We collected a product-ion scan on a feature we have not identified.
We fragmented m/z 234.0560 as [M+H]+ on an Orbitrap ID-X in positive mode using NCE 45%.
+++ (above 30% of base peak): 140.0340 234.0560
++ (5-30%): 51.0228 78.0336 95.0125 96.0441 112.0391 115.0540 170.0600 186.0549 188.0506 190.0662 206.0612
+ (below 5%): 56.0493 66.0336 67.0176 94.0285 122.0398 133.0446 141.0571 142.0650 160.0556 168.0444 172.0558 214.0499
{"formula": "C12H8FNO3", "smiles": "O=C(O)c1ccc(Oc2ccccc2F)nc1"}
